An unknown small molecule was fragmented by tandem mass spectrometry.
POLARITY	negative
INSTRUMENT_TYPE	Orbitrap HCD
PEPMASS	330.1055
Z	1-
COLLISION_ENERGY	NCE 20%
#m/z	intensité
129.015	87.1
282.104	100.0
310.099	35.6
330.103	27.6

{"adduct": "[M-H]-", "formula": "C17H15F2N3O2", "smiles": "CCn1c(NC(=O)COc2ccc(F)cc2F)nc2ccccc21"}
